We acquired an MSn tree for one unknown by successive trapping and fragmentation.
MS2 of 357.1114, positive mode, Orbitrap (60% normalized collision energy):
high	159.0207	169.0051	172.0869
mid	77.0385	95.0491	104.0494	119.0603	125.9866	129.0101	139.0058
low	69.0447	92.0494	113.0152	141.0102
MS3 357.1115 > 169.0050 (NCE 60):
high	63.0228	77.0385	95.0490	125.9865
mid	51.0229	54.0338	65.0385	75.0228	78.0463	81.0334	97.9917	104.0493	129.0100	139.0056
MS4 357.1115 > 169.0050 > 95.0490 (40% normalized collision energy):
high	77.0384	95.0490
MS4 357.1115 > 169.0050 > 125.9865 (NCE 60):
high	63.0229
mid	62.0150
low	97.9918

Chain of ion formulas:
C18H18ClN4O2+ -(C10H12N4)-> C8H6ClO2+ -(C2H3O)-> C6H3ClO+
ADDUCT: [M+H]+
FORMULA: C18H17ClN4O2
SMILES: COc1cc(Cl)cc(C(=O)NCCc2nc(-c3ccccc3)n[nH]2)c1
